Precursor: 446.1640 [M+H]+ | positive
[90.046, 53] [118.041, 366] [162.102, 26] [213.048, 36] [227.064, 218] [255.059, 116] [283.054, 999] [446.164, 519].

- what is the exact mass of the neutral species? 445.1572
- Formula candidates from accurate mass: C24H23N5O2S (-1.2 ppm), C24H20F5N3 (-2.3 ppm), C11H27F4N7O3S2 (+3.2 ppm), C17H28N5O5PS (+4.1 ppm); 101 CHNOPSFCl formulas within 5 ppm
- Formula: C24H23N5O2S
- Fragmentation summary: 283.054 C15H11N2O2S+, 255.059 C14H11N2OS+, 227.064 C13H11N2S+, 118.041 C8H6O+, 90.046 C7H6+
- Which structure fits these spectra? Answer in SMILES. O=C(c1ccc(CN2C(=O)CSc3ncccc32)cc1)N1CCN(c2ccccn2)CC1
- What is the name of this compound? 1-({4-[4-(PYRIDIN-2-YL)PIPERAZINE-1-CARBONYL]PHENYL}METHYL)-1H,2H,3H-PYRIDO[2,3-B][1,4]THIAZIN-2-ONE
- MS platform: Orbitrap ID-X
- Energy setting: merged NCE 20/45/60
